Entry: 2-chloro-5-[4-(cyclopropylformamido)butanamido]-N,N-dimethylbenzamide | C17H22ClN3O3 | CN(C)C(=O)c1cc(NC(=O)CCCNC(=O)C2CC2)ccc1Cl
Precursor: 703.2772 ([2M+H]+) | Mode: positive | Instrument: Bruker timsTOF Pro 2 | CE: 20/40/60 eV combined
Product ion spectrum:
Mass  Relative  ion
352.143  100  C17H23ClN3O3+
199.064  52  C9H12ClN2O+
69.034  14  C4H5O+
154.087  13  C8H12NO2+
CCS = 252.1
